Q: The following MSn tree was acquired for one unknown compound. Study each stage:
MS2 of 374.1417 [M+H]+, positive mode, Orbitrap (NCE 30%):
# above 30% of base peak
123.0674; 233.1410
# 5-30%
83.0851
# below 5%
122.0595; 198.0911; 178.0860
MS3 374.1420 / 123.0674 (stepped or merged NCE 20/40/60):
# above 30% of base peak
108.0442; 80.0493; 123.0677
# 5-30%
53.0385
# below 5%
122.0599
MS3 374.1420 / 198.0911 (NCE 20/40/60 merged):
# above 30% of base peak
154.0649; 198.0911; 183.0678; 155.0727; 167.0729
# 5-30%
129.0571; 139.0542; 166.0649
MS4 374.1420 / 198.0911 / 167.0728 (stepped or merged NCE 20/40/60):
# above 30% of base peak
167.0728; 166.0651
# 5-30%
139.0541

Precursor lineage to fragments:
C20H24NO4S+, minus C13H15O3S gives C7H9NO+
C20H24NO4S+, minus C7H12O3S gives C13H12NO+, minus CH3O gives C12H9N+
Which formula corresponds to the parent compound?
C20H23NO4S
Which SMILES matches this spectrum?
c1(N(C(=O)C2CCCCC2)S(=O)(=O)c2ccccc2)ccc(OC)cc1
Molecule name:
N-(cyclohexylcarbonyl)-N-(4-methoxyphenyl)benzenesulfonamide
